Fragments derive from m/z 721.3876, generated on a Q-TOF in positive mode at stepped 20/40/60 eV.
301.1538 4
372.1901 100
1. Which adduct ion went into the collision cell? [2M+Na]+
2. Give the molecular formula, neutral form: C18H27N3O4
3. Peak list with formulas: 372.1901 C18H27N3NaO4+; 301.1538 C17H21N2O3+
4. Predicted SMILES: C(OC(C)C(=O)N1CCN(C(=O)NCC)CC1)c1cccc(OC)c1
5. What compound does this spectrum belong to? N-ethyl-4-{2-[(3-methoxyphenyl)methoxy]propanoyl}piperazine-1-carboxamide
